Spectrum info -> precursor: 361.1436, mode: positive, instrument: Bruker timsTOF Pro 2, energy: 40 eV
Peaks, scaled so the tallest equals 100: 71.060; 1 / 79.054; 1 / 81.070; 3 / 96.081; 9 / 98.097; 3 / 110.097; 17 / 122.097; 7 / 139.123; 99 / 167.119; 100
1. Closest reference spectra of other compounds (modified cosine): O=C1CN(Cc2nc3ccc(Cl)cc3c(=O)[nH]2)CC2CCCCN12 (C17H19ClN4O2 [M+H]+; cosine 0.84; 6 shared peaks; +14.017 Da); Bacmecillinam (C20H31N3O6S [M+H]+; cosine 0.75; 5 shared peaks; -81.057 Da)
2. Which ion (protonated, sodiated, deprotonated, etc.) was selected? [M+H]+
3. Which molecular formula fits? C18H21ClN4O2
4. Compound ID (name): N-(3-chloro-4-cyanophenyl)-3-(3-oxo-decahydroquinoxalin-1-yl)propanamide
5. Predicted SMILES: N#Cc1ccc(NC(=O)CCN2CC(=O)NC3CCCCC32)cc1Cl
